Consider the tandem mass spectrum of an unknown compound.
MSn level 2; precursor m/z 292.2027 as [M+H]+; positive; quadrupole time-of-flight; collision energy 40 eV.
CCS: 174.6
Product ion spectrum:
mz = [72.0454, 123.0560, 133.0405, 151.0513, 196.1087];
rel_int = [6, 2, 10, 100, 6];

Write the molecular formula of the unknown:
C16H25N3O2
Output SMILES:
CC1CCC(Oc2cc(CNC(=O)N(C)C)ccn2)CC1
